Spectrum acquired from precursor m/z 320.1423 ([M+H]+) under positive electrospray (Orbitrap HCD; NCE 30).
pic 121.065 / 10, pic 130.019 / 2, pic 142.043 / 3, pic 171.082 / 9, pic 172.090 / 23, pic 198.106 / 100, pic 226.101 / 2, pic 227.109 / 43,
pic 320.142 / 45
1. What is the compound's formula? C16H21N3O2S
2. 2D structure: CC(Oc1ccccc1)C(=O)Nc1nnc(CC(C)(C)C)s1
